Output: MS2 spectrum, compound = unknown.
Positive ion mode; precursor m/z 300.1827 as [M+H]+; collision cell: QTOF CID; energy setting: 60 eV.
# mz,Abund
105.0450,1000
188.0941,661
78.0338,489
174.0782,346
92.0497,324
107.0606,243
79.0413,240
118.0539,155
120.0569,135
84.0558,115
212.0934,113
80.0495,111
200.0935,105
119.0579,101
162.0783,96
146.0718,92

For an [M+H]+ ion, the uncharged species has mass 300.1827 - 1.0073 = 299.1754 Da.
Only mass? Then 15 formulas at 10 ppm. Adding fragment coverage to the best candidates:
C16H21N5O +2.7 ppm, 98%
C14H26N3O2P -2.8 ppm, 96%
C15H26ClN3O -3.4 ppm, 72%
The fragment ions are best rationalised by C16H21N5O (delta +2.7 ppm, RDBE 9).
Fragment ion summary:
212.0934 C11H10N5+, loss of C5H12O
188.0941 C9H10N5+, loss of C7H12O
174.0782 C8H8N5+, loss of C8H14O
120.0569 C6H6N3+, loss of C10H16N2O
92.0497 C6H6N+, loss of C10H16N4O
79.0413 C5H5N+, loss of C11H17N4O
78.0338 C5H4N+, loss of C11H18N4O
This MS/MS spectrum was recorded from CCn1c(-c2ccccn2)nnc1N1CCOCC2(CC2)C1, which has the formula C16H21N5O.
